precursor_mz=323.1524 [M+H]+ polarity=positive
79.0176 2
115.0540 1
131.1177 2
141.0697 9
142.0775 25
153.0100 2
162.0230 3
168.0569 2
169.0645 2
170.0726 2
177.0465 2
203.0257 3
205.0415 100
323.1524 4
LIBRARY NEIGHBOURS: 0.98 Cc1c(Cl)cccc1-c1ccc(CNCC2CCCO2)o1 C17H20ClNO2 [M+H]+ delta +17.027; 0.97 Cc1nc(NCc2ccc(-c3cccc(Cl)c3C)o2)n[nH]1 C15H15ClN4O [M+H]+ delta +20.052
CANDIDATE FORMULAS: C17H23ClN2O2 (+1.0 ppm), C13H24FN2O4P (-2.0 ppm), C7H21ClF2N8O2 (+2.2 ppm), C15H19FN4O3 (+3.1 ppm), C13H21F3N4S (+3.8 ppm); 19 CHNOPSFCl formulas within 5 ppm
FORMULA: C17H23ClN2O2
FRAGMENTS: 205.0415 C12H10ClO+; 142.0775 C11H10+; 141.0697 C11H9+
GROUPS: alcohol; secondary amine; benzene ring; furan; aryl chloride
SMILES: Cc1c(Cl)cccc1-c1ccc(CNCCNCC(C)O)o1
INSTRUMENT: Orbitrap ID-X
COLLISION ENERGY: stepped or merged NCE 15/20/60
